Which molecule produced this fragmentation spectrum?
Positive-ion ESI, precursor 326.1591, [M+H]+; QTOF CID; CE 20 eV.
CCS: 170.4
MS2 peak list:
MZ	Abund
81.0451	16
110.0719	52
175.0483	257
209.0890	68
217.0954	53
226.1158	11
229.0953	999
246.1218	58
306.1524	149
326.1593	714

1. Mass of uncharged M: 325.1514
2. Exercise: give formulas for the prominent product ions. 306.1524 C15H18F2N5+, 229.0953 C11H12F3N2+, 175.0483 C7H6F3N2+
3. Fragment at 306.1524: C15H18F2N5+
4. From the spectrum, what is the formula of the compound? C15H18F3N5
5. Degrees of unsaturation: 8
6. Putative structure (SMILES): N1(c2ccc(C(F)(F)F)cn2)CCC(NCc2cc[nH]n2)CC1
